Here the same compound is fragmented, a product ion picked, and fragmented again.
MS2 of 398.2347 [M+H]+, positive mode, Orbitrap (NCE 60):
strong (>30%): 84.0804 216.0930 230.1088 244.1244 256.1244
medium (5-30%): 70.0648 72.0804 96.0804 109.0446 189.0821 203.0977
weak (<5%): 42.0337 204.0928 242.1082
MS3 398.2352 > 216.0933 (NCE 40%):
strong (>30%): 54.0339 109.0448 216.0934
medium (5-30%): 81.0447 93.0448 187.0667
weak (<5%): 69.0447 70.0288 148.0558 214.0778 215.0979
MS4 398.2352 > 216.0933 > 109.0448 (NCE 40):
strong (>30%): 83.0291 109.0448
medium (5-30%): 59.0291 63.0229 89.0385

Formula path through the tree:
C22H29FN5O+ -(C10H18N2O)-> C12H11FN3+ -(C5H5N3)-> C7H6F+
Question: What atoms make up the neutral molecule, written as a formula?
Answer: C22H28FN5O
Question: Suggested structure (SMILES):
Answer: O=C(CN1CCCN(c2ccnc(Cc3ccc(F)cc3)n2)CC1)N1CCCC1
